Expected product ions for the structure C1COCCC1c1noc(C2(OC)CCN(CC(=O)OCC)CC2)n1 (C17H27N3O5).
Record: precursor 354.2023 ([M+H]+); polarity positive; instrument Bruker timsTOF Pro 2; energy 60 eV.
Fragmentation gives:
123.0562: 1.00 = C6H7N2O+ / 94.0661: 0.65 = C6H8N+ / 98.0608: 0.64 = C5H8NO+ / 116.0717: 0.39 = C5H10NO2+ / 83.0500: 0.33 = C5H7O+ / 80.0503: 0.29 = C5H6N+ / 140.0715: 0.27 = C7H10NO2+ / 81.0348: 0.25 = C5H5O+ / 110.0606: 0.22 = C6H8NO+ / 134.0971: 0.15 / 78.0348: 0.15 = C5H4N+ / 118.0659: 0.12 / 91.0550: 0.11 / 88.0764: 0.11 = C4H10NO+ / 162.0921: 0.10 / 82.0661: 0.10 = C5H8N+
